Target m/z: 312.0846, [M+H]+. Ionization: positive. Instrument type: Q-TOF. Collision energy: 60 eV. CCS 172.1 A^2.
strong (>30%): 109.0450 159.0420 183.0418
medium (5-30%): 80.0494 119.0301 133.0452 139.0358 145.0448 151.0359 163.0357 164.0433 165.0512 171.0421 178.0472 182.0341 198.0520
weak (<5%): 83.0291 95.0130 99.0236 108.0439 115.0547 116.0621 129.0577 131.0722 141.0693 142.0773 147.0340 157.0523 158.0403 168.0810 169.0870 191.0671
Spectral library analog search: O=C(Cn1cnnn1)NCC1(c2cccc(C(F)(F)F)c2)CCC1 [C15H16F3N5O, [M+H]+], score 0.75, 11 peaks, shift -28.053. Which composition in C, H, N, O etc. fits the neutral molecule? C15H12F3NO3. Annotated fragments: 183.0418 C10H6F3+; 133.0452 C9H6F+; 109.0450 C7H6F+. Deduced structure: O=C(O)C1CC1C(=O)NCC#Cc1ccc(C(F)(F)F)cc1.
